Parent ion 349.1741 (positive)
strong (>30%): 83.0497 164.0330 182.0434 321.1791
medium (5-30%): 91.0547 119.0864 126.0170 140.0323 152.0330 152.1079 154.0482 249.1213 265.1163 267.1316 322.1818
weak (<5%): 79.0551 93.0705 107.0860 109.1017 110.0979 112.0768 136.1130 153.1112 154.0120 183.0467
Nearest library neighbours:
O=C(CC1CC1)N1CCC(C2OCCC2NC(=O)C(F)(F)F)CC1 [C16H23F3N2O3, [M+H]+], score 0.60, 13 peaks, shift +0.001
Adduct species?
[M+H]+
Formulas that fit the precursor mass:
C16H23F3N2O3 (+2.1 ppm), C10H26ClFN6O4 (-5.7 ppm), C16H26ClF5 (+7.2 ppm), C13H27F3N2O3S (-7.5 ppm), C11H22ClFN10 (-9.5 ppm); 55 CHNOPSFCl formulas within 10 ppm
Candidate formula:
C16H23F3N2O3
Key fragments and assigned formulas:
321.1791 C15H24F3N2O2+; 182.0434 C6H7F3NO2+; 83.0497 C5H7O+
Which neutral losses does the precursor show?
CO (carbon monoxide) to 321.1791
Propose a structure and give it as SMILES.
C(=O)(N1CCC(C2OCCC2NC(=O)C(F)(F)F)CC1)C1(C)CC1
MS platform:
Bruker timsTOF Pro 2
CE:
40 eV
CCS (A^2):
178.0
